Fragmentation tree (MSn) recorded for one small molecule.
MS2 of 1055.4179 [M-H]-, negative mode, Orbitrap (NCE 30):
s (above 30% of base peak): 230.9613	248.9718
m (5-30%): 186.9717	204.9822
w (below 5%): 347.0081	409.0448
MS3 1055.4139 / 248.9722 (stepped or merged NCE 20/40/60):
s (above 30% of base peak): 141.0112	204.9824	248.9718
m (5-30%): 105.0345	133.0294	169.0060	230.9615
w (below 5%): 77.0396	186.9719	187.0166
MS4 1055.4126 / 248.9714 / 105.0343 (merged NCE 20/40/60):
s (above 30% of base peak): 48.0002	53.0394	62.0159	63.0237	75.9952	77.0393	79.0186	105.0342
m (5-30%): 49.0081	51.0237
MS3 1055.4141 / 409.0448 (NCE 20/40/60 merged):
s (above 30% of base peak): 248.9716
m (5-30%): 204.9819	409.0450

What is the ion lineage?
C52H73Cl2O18-, minus C43H66O14 gives C9H7Cl2O4-
C52H73Cl2O18-, minus C36H54O10 gives C16H19Cl2O8-
{"formula": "C52H74Cl2O18", "class": "Macrolides and analogues", "smiles": "CCc1c(Cl)c(O)c(Cl)c(O)c1C(=O)OC1C(C)OC(OCC2=CC=CCC(O)C(C)=CC(CC)C(OC3OC(C)(C)C(OC(=O)C(C)C)C(O)C3O)C(C)=CC(C)=CCC(C(C)O)OC2=O)C(OC)C1O", "name": "Fidaxomicin", "main_family": "Micromonosporaceae"}
